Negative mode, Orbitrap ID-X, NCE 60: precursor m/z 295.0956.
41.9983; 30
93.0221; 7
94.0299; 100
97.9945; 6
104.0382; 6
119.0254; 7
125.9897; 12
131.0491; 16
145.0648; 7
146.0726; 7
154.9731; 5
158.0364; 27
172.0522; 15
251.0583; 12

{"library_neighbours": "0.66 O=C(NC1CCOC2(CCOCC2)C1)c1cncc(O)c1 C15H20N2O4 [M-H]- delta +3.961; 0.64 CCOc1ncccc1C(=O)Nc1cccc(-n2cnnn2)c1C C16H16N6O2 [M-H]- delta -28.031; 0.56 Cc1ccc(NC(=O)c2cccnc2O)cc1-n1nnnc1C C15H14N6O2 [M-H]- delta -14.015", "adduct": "[M-H]-", "candidate_formulas": "C12H21ClO6 (+0.7 ppm), C16H15F3O2 (+1.6 ppm), C14H12N6O2 (+2.4 ppm); 22 CHNOPSFCl formulas within 5 ppm", "formula": "C14H12N6O2", "smiles": "c1cc(=O)[nH]cc1C(=O)Nc1cccc(-n2nnnc2C)c1", "name": "6-hydroxy-N-[3-(5-methyl-1H-1,2,3,4-tetrazol-1-yl)phenyl]pyridine-3-carboxamide"}
